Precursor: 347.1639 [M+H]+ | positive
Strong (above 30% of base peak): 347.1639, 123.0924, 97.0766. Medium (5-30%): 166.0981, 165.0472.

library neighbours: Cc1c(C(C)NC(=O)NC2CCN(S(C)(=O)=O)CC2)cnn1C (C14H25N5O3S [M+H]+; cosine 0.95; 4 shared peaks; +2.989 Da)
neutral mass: 346.1560
formula: C18H23ClN4O
fragments: 165.0472 C10H10Cl+; 123.0924 C7H11N2+; 97.0766 C5H9N2+
name: 1-[(4-chlorophenyl)(cyclopropyl)methyl]-3-[1-(1,3-dimethyl-1H-pyrazol-4-yl)ethyl]urea
smiles: Cc1nn(C)cc1C(C)NC(=O)NC(c1ccc(Cl)cc1)C1CC1
instrument: Bruker timsTOF Pro 2
collision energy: 20 eV
ccs: 182.7
